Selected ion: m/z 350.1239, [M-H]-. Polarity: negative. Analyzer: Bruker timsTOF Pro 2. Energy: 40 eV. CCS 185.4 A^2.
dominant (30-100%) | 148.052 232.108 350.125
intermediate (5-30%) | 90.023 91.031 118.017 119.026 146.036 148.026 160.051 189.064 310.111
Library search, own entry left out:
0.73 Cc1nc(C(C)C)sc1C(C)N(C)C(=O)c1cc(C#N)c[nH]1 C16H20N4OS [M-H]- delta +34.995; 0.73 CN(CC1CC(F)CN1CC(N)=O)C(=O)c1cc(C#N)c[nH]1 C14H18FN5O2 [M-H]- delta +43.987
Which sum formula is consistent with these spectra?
C16H16F3N5O
Structure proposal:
C1(CN(C)C(=O)c2c[nH]c(C#N)c2)CCc2nc(C(F)(F)F)cn2C1
